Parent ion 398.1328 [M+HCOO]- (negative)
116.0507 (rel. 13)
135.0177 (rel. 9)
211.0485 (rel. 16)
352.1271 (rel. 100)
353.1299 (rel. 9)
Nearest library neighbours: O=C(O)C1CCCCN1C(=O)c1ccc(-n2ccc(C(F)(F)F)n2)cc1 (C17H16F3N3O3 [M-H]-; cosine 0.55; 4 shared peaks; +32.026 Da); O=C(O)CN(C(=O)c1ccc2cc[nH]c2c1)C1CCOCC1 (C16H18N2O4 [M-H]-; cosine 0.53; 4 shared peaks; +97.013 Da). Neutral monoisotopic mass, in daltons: 353.1351. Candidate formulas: C17H18F3N3O2 (-1.5 ppm), C12H24N3O7P (-1.7 ppm), C13H23NO10 (+6.8 ppm); 66 CHNOPSFCl formulas within 10 ppm. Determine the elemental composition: C17H18F3N3O2. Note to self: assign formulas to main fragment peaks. 352.1271 C17H17F3N3O2-, 211.0485 C10H6F3N2-, 135.0177 C4H2F3N2-, 116.0507 C8H6N-. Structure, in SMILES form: O=C(NC1CCC(O)CC1)c1ccc(-n2ccc(C(F)(F)F)n2)cc1. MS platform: Bruker timsTOF Pro 2. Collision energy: 20/40/60 eV combined. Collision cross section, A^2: 200.0.
